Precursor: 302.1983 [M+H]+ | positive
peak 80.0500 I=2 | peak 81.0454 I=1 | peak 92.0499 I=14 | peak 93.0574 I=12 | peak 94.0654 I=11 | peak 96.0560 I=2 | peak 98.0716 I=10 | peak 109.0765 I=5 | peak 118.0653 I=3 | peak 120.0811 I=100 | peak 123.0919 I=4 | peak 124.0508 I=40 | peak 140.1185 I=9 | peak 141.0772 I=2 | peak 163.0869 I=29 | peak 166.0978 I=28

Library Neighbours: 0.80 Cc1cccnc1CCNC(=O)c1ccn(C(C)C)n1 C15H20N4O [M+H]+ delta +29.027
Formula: C16H23N5O
Smiles: c1(NC(=O)NC(C)Cc2cccnc2)cn(C)nc1C(C)C
Name: 3-[1-methyl-3-(propan-2-yl)-1H-pyrazol-4-yl]-1-[1-(pyridin-3-yl)propan-2-yl]urea
Instrument: Bruker timsTOF Pro 2
Collision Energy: 40 eV
Ccs: 176.1
